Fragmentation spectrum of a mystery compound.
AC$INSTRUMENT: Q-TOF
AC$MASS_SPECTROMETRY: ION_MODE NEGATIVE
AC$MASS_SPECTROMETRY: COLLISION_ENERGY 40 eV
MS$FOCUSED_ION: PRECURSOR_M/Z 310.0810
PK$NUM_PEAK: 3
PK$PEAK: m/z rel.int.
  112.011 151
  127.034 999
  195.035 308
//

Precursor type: [M-H]-
Elemental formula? C12H17N5OS2
Compound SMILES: CN(Cc1cscn1)C(=O)Nc1nnc(C(C)(C)C)s1
Which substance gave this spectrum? 1-(5-tert-butyl-1,3,4-thiadiazol-2-yl)-3-methyl-3-[(1,3-thiazol-4-yl)methyl]urea
